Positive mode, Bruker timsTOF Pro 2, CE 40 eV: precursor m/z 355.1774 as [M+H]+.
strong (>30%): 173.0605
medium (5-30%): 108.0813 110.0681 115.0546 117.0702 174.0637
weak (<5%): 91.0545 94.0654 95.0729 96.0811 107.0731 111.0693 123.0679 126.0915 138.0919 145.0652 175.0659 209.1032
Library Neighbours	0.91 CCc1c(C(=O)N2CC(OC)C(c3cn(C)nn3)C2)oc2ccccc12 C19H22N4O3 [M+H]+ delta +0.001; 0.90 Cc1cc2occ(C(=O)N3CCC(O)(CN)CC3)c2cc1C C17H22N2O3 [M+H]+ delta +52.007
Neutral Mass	354.1692
Formula	C19H22N4O3
Precursor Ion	C19H23N4O3+
Fragments	173.0605 C11H9O2+; 117.0702 C9H9+; 115.0546 C9H7+
Rdbe	11
Smiles	COC1CN(C(=O)c2oc3c(C)cccc3c2C)CC1c1cn(C)nn1
Name	4-[(3S,4S)-1-(3,7-dimethyl-1-benzofuran-2-carbonyl)-4-methoxypyrrolidin-3-yl]-1-methyl-1H-1,2,3-triazole
